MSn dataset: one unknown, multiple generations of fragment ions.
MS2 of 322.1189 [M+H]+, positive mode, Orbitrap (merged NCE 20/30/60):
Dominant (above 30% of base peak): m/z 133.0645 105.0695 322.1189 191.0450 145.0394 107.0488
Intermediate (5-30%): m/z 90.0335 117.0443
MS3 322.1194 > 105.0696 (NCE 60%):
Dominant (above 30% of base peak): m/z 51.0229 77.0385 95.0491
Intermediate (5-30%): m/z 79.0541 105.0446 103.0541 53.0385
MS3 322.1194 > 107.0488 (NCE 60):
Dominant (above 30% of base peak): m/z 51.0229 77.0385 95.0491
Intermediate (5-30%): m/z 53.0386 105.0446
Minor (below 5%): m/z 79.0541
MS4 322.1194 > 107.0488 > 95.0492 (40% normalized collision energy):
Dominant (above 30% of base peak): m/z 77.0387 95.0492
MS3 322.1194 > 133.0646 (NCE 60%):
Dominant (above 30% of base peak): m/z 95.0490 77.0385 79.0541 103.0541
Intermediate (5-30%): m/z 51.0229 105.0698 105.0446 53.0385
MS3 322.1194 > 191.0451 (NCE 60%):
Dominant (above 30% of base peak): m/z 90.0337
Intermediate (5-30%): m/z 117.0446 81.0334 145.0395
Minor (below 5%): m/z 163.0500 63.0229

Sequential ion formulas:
C18H16N3O3+ -(C10H7N3O3)-> C8H9+
C18H16N3O3+ -(C11H9N3O2)-> C7H7O+ -(C)-> C6H7O+
C18H16N3O3+ -(C9H7N3O2)-> C9H9O+
FORMULA: C18H15N3O3
SMILES: O=C(NC1COc2ccccc2C1)c1n[nH]c(=O)c2ccccc12
